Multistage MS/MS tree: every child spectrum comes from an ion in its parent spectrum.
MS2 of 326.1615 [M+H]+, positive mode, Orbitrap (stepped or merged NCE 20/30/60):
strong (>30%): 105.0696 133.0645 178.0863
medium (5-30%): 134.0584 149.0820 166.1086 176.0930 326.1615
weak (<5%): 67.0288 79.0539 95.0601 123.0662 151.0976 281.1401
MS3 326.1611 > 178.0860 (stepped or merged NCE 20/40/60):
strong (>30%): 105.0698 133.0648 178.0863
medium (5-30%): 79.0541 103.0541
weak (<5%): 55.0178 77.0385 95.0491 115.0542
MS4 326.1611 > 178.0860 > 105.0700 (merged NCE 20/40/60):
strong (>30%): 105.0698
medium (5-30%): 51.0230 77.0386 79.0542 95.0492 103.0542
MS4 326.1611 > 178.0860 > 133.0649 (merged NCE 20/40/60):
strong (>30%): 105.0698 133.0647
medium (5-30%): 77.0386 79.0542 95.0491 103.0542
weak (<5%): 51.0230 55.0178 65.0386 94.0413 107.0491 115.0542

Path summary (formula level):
C17H20N5O2+ -(C7H8N4)-> C10H12NO2+ -(C2H3NO2)-> C8H9+
C17H20N5O2+ -(C7H8N4)-> C10H12NO2+ -(CH3NO)-> C9H9O+
FORMULA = C17H19N5O2
SMILES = C1Cc2cccc(O)c2C1C(=O)Nc1[nH]nc2c1c(CC)nn2C
